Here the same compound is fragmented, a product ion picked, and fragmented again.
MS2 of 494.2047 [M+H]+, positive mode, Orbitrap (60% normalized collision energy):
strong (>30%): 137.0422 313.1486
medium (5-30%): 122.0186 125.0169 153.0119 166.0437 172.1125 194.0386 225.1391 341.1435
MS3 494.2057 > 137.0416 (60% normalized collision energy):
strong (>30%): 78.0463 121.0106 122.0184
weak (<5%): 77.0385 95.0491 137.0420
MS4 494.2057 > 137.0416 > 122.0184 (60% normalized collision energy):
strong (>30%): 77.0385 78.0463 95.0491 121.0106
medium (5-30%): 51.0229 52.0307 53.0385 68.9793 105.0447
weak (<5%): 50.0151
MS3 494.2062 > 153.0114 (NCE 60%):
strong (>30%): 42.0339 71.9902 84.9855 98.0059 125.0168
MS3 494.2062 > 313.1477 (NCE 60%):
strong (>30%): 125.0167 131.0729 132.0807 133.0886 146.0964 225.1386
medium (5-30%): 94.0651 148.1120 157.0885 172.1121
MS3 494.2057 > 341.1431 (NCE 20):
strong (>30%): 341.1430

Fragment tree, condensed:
C26H32N5OS2+ -(C18H23N5OS)-> C8H9S+ -(CH3)-> C7H6S+
C26H32N5OS2+ -(C20H27N3S)-> C6H5N2OS+
C26H32N5OS2+ -(C9H11NOS)-> C17H21N4S+
C26H32N5OS2+ -(C8H11NS)-> C18H21N4OS+
Q: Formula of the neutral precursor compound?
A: C26H31N5OS2
Q: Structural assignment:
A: C(Sc1nccc(N2CCN(c3cc(C)ccc3C)CC2)n1)C(=O)NCc1ccc(SC)cc1
